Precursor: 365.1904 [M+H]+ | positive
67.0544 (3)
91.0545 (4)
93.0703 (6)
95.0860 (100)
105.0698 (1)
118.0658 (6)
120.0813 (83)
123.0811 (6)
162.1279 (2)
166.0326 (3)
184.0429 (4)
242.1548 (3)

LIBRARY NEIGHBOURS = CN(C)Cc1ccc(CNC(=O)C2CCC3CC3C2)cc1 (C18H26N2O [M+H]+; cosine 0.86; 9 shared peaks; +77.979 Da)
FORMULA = C19H28N2O3S
DIAGNOSTIC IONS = 91.0545 = benzyl/tropylium
SMILES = CC(C)NS(=O)(=O)Cc1ccccc1CNC(=O)C1CC2CCC1C2
INSTRUMENT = Bruker timsTOF Pro 2
COLLISION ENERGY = 40 eV
CCS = 187.0
